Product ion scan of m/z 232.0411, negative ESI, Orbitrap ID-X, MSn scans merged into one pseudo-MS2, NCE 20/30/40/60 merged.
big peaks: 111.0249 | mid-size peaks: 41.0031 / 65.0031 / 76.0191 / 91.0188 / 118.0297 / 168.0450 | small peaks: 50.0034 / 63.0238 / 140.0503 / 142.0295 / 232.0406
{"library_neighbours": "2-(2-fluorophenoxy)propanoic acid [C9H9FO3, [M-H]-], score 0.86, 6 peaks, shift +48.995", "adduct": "[M-H]-", "candidate_formulas": "C10H10F3NS (-1.0 ppm), C9H13Cl2N3 (-1.2 ppm), C7H9ClFN5O (+1.8 ppm), C12H8FNO3 (-1.9 ppm); 8 CHNOPSFCl formulas within 5 ppm", "formula": "C12H8FNO3", "precursor_ion": "C12H7FNO3-", "fragments": "168.0450 C11H6NO-, 111.0249 C6H4FO-, 91.0188 C6H3O-, 76.0191 C5H2N-", "rdbe": "9", "groups": "carboxylic acid, benzene ring, pyridine, aryl fluoride", "smiles": "O=C(O)c1ccc(Oc2ccccc2F)nc1"}
